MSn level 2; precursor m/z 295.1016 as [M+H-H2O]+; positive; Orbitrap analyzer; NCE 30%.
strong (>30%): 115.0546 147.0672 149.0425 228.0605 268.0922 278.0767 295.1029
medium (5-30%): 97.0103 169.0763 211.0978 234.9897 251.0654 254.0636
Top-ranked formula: C16H16N4OS. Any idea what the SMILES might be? OC(CNc1ncnc2ncccc12)(c1cccs1)C1CC1.
